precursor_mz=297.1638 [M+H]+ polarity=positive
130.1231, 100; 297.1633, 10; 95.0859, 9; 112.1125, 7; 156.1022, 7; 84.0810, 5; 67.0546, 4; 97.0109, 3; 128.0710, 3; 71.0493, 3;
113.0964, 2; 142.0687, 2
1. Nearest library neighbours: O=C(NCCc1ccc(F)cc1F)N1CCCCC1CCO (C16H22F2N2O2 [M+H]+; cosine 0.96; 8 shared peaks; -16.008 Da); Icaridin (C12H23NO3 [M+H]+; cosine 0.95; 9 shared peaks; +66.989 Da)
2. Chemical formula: C15H24N2O2S
3. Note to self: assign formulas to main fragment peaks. 156.1022 C8H14NO2+; 130.1231 C7H16NO+; 128.0710 C6H10NO2+; 112.1125 C7H14N+; 97.0109 C5H5S+; 95.0859 C7H11+; 84.0810 C5H10N+; 67.0546 C5H7+
4. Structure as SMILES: N(CCCc1cccs1)C(=O)N1CCCCC1CCO
5. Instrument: Bruker timsTOF Pro 2
6. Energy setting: 20/40/60 eV combined
7. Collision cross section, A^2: 166.1
